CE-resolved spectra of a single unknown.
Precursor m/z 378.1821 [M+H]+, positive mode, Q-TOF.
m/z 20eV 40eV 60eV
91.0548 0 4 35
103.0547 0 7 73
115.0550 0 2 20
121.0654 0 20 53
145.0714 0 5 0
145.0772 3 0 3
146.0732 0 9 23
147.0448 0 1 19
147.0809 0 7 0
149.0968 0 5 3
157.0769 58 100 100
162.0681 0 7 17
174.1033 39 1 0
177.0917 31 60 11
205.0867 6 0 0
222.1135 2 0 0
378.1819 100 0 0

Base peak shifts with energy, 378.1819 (C22H24N3O3+) first, then 157.0769 (C10H9N2+) at the top of the ramp.
fragments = 177.0917 C11H13O2+; 174.1033 C10H12N3+; 162.0681 C8H8N3O+; 157.0769 C10H9N2+; 147.0448 C9H7O2+; 146.0732 C8H8N3+; 121.0654 C8H9O+; 115.0550 C9H7+
formula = C22H23N3O3
smiles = COc1ccc(OC)c(C2CC2C(=O)NCc2ncc(-c3ccccc3)[nH]2)c1
name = 2-(2,5-dimethoxyphenyl)-N-[(5-phenyl-1H-imidazol-2-yl)methyl]cyclopropane-1-carboxamide
